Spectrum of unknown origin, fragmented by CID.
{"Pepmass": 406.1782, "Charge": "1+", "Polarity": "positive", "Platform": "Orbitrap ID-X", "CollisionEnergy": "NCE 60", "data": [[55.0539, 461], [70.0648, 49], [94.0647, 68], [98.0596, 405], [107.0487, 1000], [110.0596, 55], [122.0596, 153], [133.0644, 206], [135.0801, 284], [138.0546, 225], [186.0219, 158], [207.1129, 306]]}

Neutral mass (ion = [M+H]+): 406.1782 - 1.0073 = 405.1709 Da.
Mass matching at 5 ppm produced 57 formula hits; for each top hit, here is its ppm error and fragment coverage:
C21H28NO5P +1.0 ppm, 100%
C20H24FN3O5 +2.3 ppm, 100%
C12H23N9O7 -2.8 ppm, 100%
C20H27N3O4S -3.2 ppm, 100%
Both C20H27N3O4S and C12H23N9O7 annotate the same product ions, yet the formula is C20H27N3O4S (-3.2 ppm, RDBE 9).
How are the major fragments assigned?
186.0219 C7H8NO3S+, loss of C13H20N2O
135.0801 C9H11O+, loss of C11H17N3O3S
133.0644 C9H9O+, loss of C11H19N3O3S
122.0596 C7H8NO+, loss of C13H20N2O3S
107.0487 C7H7O+, loss of C13H21N3O3S; hydroxybenzyl
98.0596 C5H8NO+, loss of C15H20N2O3S
55.0539 C4H7+, loss of C16H21N3O4S
Rough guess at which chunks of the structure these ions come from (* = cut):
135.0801 *Cc1ccc(OCC)cc1
133.0644 *Cc1ccc(OCC)cc1
98.0596 *C(=O)N1CCCC1
55.0539 *CCCC*
It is N-[(4-ETHOXYPHENYL)METHYL]-1,2-DIMETHYL-5-(PYRROLIDINE-1-CARBONYL)-1H-PYRROLE-3-SULFONAMIDE, C20H27N3O4S; SMILES string CCOc1ccc(CNS(=O)(=O)c2cc(C(=O)N3CCCC3)n(C)c2C)cc1.
